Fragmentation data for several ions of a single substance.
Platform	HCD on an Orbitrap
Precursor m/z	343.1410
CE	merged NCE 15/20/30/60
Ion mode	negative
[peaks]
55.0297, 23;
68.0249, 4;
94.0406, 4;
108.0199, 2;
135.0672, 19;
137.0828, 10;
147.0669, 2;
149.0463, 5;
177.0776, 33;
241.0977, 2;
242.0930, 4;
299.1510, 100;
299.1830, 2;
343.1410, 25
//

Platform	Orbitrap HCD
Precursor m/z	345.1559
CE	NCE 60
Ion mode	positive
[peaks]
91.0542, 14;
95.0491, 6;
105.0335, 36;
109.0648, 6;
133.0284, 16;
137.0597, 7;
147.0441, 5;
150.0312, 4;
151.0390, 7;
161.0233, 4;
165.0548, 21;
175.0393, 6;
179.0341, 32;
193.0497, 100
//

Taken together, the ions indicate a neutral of 344.1483 from 343.1410 as [M-H]-; 344.1486 from 345.1559 as [M+H]+.
1. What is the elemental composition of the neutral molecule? C17H20N4O4
2. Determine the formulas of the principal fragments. from the [M-H]- precursor, 299.1510 C16H19N4O2-, 177.0776 C8H9N4O-, 149.0463 C6H5N4O-, 137.0828 C6H9N4-, 135.0672 C6H7N4-
3. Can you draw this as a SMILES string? COc1cc(C)c(C(=O)N2CCCC2c2nncn2C)cc1C(=O)O
